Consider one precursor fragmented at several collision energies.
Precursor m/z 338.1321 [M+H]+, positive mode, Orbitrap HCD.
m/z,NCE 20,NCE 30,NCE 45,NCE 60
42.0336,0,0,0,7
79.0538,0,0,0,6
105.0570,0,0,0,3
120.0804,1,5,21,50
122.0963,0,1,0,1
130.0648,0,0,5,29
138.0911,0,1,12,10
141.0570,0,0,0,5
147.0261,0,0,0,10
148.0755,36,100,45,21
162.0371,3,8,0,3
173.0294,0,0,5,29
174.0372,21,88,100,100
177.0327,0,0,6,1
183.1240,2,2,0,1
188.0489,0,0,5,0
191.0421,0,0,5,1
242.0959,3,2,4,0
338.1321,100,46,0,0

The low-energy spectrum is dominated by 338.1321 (C19H20N3OS+), the high-energy spectrum by 174.0372 (C10H8NS+).
Q: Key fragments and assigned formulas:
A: 174.0372 C10H8NS+; 173.0294 C10H7NS+; 148.0755 C9H10NO+; 130.0648 C9H8N+; 120.0804 C8H10N+
Q: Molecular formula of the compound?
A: C19H19N3OS
Q: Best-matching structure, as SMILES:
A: CN(C)c1cccc(C(=O)NCc2cccnc2-c2cccs2)c1
